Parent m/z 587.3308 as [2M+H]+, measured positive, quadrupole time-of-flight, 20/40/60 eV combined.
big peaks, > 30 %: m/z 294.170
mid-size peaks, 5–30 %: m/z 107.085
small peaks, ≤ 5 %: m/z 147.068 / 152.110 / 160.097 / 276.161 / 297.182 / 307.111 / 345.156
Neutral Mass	293.1627
Formula	C16H23NO4
Fragments	294.170 C16H24NO4+; 160.097 C7H14NO3+; 107.085 C8H11+
Rdbe	6
Smiles	C1CC(CC(=O)O)(NC(=O)C2CC3C=CC2CC3)CCO1
